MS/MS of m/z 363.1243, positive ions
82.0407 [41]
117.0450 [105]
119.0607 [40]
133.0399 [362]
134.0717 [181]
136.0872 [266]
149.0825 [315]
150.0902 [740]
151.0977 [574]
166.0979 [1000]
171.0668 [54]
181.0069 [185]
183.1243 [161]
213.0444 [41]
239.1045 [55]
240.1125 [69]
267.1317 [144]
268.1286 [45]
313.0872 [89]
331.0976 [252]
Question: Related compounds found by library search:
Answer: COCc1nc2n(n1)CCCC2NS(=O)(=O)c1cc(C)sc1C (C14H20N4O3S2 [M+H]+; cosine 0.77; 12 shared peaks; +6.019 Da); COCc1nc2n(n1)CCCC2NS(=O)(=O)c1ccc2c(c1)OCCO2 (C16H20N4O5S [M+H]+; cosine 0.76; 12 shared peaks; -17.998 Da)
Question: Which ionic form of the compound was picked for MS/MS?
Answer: [M+H]+
Question: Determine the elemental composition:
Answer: C15H18N6O3S
Question: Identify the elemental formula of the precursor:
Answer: C15H19N6O3S+
Question: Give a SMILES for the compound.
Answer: COCc1nc2n(n1)CCCC2NS(=O)(=O)c1c[nH]c2ncccc12
Question: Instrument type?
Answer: Bruker timsTOF Pro 2
Question: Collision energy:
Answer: 40 eV
Question: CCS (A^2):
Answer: 183.8
